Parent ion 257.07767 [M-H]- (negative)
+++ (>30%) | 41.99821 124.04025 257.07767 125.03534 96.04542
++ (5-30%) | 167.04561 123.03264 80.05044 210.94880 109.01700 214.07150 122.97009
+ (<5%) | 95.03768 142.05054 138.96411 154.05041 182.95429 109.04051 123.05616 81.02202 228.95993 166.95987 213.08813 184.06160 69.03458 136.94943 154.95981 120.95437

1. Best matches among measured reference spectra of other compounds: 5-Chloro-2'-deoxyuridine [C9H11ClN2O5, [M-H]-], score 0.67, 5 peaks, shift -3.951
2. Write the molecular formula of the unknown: C10H14N2O6
3. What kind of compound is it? Nucleosides, nucleotides, and analogues > Pyrimidine nucleosides
4. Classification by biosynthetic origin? Carbohydrates > Nucleosides > Pyrimidine nucleos(t)ides
5. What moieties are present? alcohol, pyrimidine
6. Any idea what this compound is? 5-Methyluridine
7. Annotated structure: Cc1cn(C2OC(CO)C(O)C2O)c(=O)[nH]c1=O
8. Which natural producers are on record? Ctenodiscus crispatus
9. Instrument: Orbitrap ID-X, MSn scans merged into one pseudo-MS2
10. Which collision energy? merged NCE 20/30/40/60
